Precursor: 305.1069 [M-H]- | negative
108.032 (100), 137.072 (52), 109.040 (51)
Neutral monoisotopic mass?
306.1150
Candidate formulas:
C11H16F2N4O4 (+0.7 ppm), C14H18N4O2S (-2.8 ppm), C12H12F2N8 (-3.7 ppm), C10H14N10S (+5.9 ppm), C9H13F3N8O (-7.4 ppm); 44 CHNOPSFCl formulas within 10 ppm
Elemental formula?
C14H18N4O2S
SMILES:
CCOc1ncccc1NC(=O)NC(C)c1nc(C)cs1
Instrument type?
Bruker timsTOF Pro 2
CE:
20/40/60 eV combined
Collision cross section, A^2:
188.5
